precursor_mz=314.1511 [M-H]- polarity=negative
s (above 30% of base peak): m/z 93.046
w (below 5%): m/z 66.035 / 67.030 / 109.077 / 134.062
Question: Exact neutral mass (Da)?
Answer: 315.1583
Question: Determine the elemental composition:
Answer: C17H21N3O3
Question: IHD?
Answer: 9
Question: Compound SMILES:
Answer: Cc1cc(C(=O)O)cc(C(=O)NC(C)c2cnn(C(C)C)c2)c1
Question: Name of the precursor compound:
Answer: 3-methyl-5-({1-[1-(propan-2-yl)-1H-pyrazol-4-yl]ethyl}carbamoyl)benzoic acid
Question: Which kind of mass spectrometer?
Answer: Bruker timsTOF Pro 2
Question: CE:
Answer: 60 eV
Question: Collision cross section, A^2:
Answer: 185.1
